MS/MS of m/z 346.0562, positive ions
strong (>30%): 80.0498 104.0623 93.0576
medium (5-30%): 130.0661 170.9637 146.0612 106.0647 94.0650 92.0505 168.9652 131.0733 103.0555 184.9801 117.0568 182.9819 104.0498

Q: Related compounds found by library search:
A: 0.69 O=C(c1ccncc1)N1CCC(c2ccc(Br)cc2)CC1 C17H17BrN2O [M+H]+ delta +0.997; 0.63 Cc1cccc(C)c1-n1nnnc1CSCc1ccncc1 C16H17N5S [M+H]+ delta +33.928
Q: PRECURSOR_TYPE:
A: [M+H]+
Q: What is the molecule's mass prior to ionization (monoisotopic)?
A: 345.0477
Q: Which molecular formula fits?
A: C16H16BrN3O
Q: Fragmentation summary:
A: 146.0612 C9H8NO+, 130.0661 C9H8N+, 106.0647 C7H8N+, 93.0576 C6H7N+, 80.0498 C5H6N+
Q: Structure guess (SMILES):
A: O=C1NCCN(Cc2ccncc2)C1c1ccccc1Br
Q: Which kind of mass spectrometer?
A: Bruker timsTOF Pro 2
Q: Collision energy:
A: 60 eV
Q: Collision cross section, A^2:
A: 167.9
